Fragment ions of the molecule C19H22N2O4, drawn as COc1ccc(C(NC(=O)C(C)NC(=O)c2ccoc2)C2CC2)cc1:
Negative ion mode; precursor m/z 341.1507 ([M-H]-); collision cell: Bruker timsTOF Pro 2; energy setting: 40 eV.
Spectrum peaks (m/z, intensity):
mid-size peaks (5-30%): 136.0413 [C7H6NO2-], 160.0773 [C10H10NO-], 230.1178 [C14H16NO2-]
big peaks (>30%): 67.0187 [C4H3O-], 94.0316 [C5H4NO-], 107.0500 [C7H7O-], 108.0461 [C6H6NO-], 118.0300 [C7H4NO-], 120.0460 [C7H6NO-], 134.0624 [C8H8NO-], 247.1445 [C14H19N2O2-], 273.1241 [C15H17N2O3-]
